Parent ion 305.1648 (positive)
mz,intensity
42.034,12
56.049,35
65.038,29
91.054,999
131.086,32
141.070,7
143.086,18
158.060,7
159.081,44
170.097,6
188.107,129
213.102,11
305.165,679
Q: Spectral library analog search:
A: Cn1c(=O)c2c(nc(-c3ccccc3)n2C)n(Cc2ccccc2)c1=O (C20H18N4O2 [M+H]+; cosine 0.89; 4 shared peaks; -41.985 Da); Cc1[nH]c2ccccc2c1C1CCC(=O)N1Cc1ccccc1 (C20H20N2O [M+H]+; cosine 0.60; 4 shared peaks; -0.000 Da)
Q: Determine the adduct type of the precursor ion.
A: [M+H]+
Q: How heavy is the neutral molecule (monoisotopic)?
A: 304.1576
Q: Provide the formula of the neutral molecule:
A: C20H20N2O
Q: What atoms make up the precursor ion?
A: C20H21N2O+
Q: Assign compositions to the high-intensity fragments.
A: 188.107 C12H14NO+, 159.081 C11H11O+, 131.086 C10H11+, 91.054 C7H7+, 56.049 C3H6N+
Q: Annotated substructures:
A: tertiary amine; nitrile; benzene ring; piperidine
Q: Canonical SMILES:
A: N#CC1OC2(CCN(Cc3ccccc3)CC2)c2ccccc21
Q: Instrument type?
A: Orbitrap ID-X
Q: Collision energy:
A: stepped or merged NCE 20/45/60
